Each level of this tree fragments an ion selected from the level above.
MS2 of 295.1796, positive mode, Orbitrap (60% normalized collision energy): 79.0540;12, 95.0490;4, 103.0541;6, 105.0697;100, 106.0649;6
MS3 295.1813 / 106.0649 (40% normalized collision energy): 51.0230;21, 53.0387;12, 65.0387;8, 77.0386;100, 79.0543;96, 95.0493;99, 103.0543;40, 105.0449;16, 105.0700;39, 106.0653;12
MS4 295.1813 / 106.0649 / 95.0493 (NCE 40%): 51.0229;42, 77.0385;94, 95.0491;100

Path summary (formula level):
C19H23N2O+, minus C12H15NO gives C7H8N+
adduct: [M+H]+
formula: C19H22N2O
name: N,3-dicyclopropyl-N-[(2-methylphenyl)methyl]-1H-pyrrole-2-carboxamide
smiles: Cc1ccccc1CN(C(=O)c1[nH]ccc1C1CC1)C1CC1
